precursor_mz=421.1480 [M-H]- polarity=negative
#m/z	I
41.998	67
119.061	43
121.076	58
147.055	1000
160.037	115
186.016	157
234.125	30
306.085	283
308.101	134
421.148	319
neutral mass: 422.1566
formula: C20H21F3N4O3
fragments: 160.037 C7H5F3N-; 147.055 C8H7N2O-; 121.076 C7H9N2-; 119.061 C7H7N2-; 41.998 CNO-
rdbe: 11
smiles: O=C(Cn1nc(C(=O)N2CCOCC2)cc1C1CC1)Nc1cccc(C(F)(F)F)c1
instrument: Orbitrap ID-X
collision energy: 45% (normalized)
